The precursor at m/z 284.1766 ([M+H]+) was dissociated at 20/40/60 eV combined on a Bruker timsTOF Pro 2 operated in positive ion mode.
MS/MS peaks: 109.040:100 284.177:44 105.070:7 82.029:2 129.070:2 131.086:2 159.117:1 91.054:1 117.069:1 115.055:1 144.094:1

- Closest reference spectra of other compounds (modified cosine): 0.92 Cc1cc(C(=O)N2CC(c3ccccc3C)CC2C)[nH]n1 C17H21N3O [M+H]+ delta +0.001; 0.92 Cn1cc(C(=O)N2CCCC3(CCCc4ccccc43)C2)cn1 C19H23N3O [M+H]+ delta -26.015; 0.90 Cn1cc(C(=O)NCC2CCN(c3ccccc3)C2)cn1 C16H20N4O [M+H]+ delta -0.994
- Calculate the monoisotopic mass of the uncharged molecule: 283.1685
- Possible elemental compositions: C15H26NO2P (-2.8 ppm), C17H21N3O (+3.0 ppm), C13H27ClFNO2 (-7.5 ppm); 14 CHNOPSFCl formulas within 10 ppm
- What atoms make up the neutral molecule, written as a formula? C17H21N3O
- Lost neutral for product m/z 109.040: C12H17N
- Annotated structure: Cc1ccc(C2CCN(C(=O)c3cnn(C)c3)CC2)cc1
- Name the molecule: 1-(1-methyl-1H-pyrazole-4-carbonyl)-4-(4-methylphenyl)piperidine
